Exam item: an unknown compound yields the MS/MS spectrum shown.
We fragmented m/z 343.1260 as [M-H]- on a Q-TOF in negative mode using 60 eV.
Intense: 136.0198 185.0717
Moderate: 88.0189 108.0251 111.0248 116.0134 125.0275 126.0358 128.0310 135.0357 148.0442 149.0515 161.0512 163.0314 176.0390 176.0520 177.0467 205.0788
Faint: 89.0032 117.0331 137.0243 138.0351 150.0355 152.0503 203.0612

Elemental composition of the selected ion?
C19H17F2N2O2-
Annotated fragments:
205.0788 C11H10FN2O-, 185.0717 C11H9N2O-, 176.0390 C9H5FN2O-, 163.0314 C8H4FN2O-, 136.0198 C10H2N-, 128.0310 C6H4F2N-, 125.0275 C9H3N-, 116.0134 C7H2NO-
Write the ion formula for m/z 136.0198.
C10H2N-
Elemental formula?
C19H18F2N2O2
Tentative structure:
N1(C(=O)Cc2ccccc2)CCCC1C(=O)Nc1ccc(F)cc1F
Name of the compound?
N-(2,4-difluorophenyl)-1-(2-phenylacetyl)pyrrolidine-2-carboxamide
